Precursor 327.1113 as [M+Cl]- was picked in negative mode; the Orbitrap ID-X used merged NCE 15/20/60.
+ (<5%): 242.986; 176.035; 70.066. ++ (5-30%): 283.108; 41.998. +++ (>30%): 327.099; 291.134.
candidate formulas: C15H20N2O4 (-1.4 ppm), C16H21FN2S (+3.3 ppm), C8H17FN8O3 (+3.9 ppm); 11 CHNOPSFCl formulas within 5 ppm
formula: C15H20N2O4
neutral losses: ClH (hydrogen chloride) to 291.134
diagnostic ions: 41.998 = cyanate
smiles: C(NC(=O)NC1CC(C)OC1C)c1cccc(C(=O)O)c1
name: 3-({[(2,5-dimethyloxolan-3-yl)carbamoyl]amino}methyl)benzoic acid
